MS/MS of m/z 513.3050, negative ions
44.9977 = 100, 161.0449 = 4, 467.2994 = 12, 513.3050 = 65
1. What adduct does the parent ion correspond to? [M+HCOO]-
2. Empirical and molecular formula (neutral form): C26H44O7
3. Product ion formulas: 467.2994 C26H43O7-; 161.0449 C6H9O5-; 44.9977 CHO2-
4. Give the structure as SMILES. CC1(O)CC23CCC4C(C)(C)C(OC5OC(CO)C(O)C(O)C5O)CCC4(C)C2CCC1C3
5. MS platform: Orbitrap ID-X
6. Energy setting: NCE 20
